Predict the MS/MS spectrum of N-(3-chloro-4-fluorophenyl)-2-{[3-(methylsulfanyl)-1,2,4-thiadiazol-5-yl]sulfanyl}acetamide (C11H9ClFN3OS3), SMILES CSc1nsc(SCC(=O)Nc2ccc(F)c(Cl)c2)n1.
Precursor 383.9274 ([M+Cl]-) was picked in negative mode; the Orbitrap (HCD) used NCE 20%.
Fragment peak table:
* 273.9671 ; intensité 100
* 347.9496 ; intensité 78 (C11H8ClFN3OS3-)
* 162.9456 ; intensité 14
